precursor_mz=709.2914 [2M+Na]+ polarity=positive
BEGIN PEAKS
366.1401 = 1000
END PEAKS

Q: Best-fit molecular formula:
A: C16H20F3N3O2
Q: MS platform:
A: Bruker timsTOF Pro 2
Q: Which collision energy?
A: 40 eV
Q: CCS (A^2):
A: 245.3
